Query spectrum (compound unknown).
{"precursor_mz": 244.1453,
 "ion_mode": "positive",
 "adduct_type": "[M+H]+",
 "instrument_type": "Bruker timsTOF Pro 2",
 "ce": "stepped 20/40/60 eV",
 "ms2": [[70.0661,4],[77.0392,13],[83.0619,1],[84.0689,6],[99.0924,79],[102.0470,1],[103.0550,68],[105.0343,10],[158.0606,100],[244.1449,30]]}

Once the [M+H]+ adduct is accounted for, M = 244.1453 - 1.0073 = 243.1380 Da.
Mass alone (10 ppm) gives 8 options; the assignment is C14H17N3O, error +3.5 ppm, RDBE 8.
Annotated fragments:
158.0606 C10H8NO+, loss of C4H10N2
99.0924 C5H11N2+, loss of C9H7NO
84.0689 C4H8N2+, loss of C10H10NO
77.0392 C6H5+, loss of C8H13N3O; phenyl
70.0661 C4H8N+, loss of C10H10N2O
Structural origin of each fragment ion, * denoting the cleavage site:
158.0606 *Cc1ncc(-c2ccccc2)o1
99.0924 *CN1CCNCC1
84.0689 *N1CCNCC1
77.0392 *c1ccccc1
Spectrum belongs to 1-[(5-phenyl-1,3-oxazol-2-yl)methyl]piperazine (C14H17N3O); structure given as c1ccc(-c2cnc(CN3CCNCC3)o2)cc1.
